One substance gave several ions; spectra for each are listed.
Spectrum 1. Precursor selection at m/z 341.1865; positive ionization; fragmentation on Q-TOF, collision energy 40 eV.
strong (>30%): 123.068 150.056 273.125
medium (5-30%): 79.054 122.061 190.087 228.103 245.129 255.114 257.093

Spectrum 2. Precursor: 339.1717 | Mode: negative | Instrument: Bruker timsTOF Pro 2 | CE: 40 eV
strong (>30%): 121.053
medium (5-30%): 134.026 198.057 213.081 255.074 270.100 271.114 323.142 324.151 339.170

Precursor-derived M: 340.1792 from 341.1865 as [M+H]+; 340.1790 from 339.1717 as [M-H]-.
Question: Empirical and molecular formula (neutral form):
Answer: C20H24N2O3
Question: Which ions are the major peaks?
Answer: from the [M+H]+ precursor, 273.125 C15H17N2O3+; 255.114 C15H15N2O2+; 150.056 C8H8NO2+; 123.068 C7H9NO+; 122.061 C7H8NO+
Question: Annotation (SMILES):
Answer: CCc1cc(C(=O)N(c2ccc(OC)cc2)C(C)C2CC2)cc(=O)[nH]1
